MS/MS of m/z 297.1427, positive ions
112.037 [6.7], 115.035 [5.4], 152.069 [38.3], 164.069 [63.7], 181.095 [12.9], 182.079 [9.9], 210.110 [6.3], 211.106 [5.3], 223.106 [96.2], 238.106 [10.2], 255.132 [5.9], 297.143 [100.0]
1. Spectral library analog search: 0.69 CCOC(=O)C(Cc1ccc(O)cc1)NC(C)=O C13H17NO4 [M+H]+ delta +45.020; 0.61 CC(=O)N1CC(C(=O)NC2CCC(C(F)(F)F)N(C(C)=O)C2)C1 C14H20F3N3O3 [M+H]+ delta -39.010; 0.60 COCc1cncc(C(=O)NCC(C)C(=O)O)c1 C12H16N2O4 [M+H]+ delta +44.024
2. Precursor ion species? [M+H]+
3. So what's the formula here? C12H19F3N2O3
4. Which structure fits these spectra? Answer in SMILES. CCOCC(=O)N1CC(NC(C)=O)CCC1C(F)(F)F
5. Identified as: N-[1-(2-ethoxyacetyl)-6-(trifluoromethyl)piperidin-3-yl]acetamide
6. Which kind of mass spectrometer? Bruker timsTOF Pro 2
7. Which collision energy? 20/40/60 eV combined
8. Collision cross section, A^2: 160.6
